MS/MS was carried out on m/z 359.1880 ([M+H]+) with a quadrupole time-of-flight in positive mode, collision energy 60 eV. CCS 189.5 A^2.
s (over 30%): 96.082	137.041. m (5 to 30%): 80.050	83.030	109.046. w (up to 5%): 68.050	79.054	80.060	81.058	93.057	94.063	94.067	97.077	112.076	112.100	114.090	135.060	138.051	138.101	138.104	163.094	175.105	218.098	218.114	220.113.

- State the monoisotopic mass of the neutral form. 358.1805
- Annotated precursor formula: C19H24FN4O2+
- Neutral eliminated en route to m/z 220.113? C6H9N3O
- Top-ranked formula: C19H23FN4O2
- What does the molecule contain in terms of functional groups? amide; tertiary amine; benzene ring; piperidine; aryl fluoride
- Elucidated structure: Cc1ccc(F)c(C(=O)NC2CCCN(Cc3noc(C4CC4)n3)C2)c1
- What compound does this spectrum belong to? N-{1-[(5-cyclopropyl-1,2,4-oxadiazol-3-yl)methyl]piperidin-3-yl}-2-fluoro-5-methylbenzamide
